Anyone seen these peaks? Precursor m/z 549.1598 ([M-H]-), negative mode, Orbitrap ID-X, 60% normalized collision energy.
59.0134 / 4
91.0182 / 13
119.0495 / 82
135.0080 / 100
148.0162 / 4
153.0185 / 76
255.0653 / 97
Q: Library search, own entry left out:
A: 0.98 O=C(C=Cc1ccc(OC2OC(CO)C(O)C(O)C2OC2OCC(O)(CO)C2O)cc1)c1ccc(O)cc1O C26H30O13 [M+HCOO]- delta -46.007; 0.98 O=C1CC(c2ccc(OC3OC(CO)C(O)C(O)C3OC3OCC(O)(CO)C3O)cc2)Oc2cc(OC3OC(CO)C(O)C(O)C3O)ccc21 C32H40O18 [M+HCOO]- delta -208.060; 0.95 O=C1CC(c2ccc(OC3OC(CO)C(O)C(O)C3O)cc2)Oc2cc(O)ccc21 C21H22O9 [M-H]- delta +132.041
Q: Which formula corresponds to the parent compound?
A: C26H30O13
Q: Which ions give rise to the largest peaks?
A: 255.0653 C15H11O4-; 153.0185 C7H5O4-; 148.0162 C8H4O3-; 135.0080 C7H3O3-; 119.0495 C8H7O-; 91.0182 C6H3O-; 59.0134 C2H3O2-
Q: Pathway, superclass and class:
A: Shikimates and Phenylpropanoids > Flavonoids > Flavanones
Q: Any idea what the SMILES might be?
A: O=C1CC(c2ccc(OC3OC(CO)C(O)C(O)C3OC3OCC(O)(CO)C3O)cc2)Oc2cc(O)ccc21
Q: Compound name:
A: Liquiritin apioside
Q: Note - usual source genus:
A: Glycyrrhiza
